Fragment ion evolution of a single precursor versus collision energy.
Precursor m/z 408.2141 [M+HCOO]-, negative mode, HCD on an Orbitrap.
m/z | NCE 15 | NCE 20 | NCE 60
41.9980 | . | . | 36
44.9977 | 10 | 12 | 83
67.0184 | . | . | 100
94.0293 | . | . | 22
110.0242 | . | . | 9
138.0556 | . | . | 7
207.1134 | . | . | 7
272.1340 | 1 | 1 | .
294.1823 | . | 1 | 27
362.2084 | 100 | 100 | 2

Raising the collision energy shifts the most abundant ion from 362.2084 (C19H28N3O4-) to 67.0184 (C4H3O-).
MolecularFormula: C19H29N3O4
Deduced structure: CC(NC(=O)c1ccoc1)C(=O)NCC1(N2CCOCC2)CCCCC1
